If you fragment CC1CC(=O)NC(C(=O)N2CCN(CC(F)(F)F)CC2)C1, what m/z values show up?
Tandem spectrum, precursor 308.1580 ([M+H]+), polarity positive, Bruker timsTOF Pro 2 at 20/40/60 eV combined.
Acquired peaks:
strong (>30%): 112.0763 [C6H10NO+] 169.0955 [C6H12F3N2+] 308.1588 [C13H21F3N3O2+]
medium (5-30%): 69.0336 [C4H5O+] 126.0529 [C4H7F3N+]
weak (<5%): 106.0464 [C4H6F2N+]
Ion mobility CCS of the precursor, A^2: 173.6
